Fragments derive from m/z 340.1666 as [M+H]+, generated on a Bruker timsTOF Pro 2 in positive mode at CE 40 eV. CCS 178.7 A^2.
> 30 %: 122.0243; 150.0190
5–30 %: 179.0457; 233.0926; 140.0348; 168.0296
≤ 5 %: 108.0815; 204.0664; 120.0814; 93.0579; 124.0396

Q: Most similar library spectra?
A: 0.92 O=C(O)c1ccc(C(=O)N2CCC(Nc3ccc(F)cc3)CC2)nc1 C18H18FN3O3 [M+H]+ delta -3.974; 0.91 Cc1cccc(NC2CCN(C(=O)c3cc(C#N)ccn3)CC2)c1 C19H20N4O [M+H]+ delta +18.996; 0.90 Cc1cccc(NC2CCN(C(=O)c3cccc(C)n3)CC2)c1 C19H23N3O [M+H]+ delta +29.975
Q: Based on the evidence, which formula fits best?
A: C19H21N3O3
Q: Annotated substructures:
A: carboxylic acid, amide, aniline nitrogen, benzene ring, pyridine, piperidine
Q: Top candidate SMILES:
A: CN(c1ccccc1)C1CCN(C(=O)c2ccnc(C(=O)O)c2)CC1
